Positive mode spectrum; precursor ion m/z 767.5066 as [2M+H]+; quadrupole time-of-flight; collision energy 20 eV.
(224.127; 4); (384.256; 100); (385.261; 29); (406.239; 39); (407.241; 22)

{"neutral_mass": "383.2494", "formula": "C21H37NO3S", "precursor_ion": "C42H75N2O6S2+", "fragments": "384.256 C21H38NO3S+", "groups": "amide; sulfone; piperidine", "smiles": "CCC(C)(C)C1CCC2(CC1)CC2C(=O)N1CCC(S(=O)(=O)CC)CC1"}
